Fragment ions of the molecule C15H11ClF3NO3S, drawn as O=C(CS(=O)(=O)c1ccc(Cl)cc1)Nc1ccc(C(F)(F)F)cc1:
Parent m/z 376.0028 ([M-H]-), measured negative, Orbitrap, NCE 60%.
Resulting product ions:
63.962;100 O2S-,78.985;67 CH3O2S-,214.957;60 C8H4ClO3S-,166.990;23,160.037;18 C7H5F3N-,125.016;17,60.975;16 CHOS-,126.995;11,197.954;10 C8H3ClO2S-,188.976;9
